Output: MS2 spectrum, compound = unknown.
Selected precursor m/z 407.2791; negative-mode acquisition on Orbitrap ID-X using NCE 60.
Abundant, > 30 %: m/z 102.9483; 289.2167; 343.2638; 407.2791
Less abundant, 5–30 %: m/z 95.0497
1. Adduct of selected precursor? [M-H]-
2. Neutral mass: 408.2876
3. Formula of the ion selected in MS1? C24H39O5-
4. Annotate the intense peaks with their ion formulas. 343.2638 C23H35O2-; 289.2167 C19H29O2-; 95.0497 C6H7O-
5. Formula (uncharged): C24H40O5
6. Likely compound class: Steroids and steroid derivatives / Bile acids, alcohols and derivatives
7. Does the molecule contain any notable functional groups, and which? carboxylic acid; alcohol; steroid-type tetracycle
8. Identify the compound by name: cholic acid
9. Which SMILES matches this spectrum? CC(CCC(=O)O)C1CCC2C3C(O)CC4CC(O)CCC4(C)C3CC(O)C12C
10. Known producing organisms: Homo sapiens, Caenorhabditis elegans
